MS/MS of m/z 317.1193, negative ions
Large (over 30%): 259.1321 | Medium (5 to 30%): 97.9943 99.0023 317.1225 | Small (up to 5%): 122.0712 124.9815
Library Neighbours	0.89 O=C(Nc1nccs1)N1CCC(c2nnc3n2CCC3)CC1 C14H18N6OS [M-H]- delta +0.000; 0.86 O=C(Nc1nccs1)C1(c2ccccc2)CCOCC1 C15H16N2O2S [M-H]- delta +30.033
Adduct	[M-H]-
Candidate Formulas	C14H18N6OS (+0.9 ppm), C10H23FN2O6S (+1.5 ppm), C13H20ClFN4O2 (+2.2 ppm), C16H24F2S2 (-6.8 ppm); 52 CHNOPSFCl formulas within 10 ppm
Formula	C14H18N6OS
Groups	urea, piperidine, thiazole
Smiles	O=C(Nc1nccs1)N1CCCC(c2nnc3n2CCC3)C1
Instrument	Bruker timsTOF Pro 2
Collision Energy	40 eV
Ccs	173.4
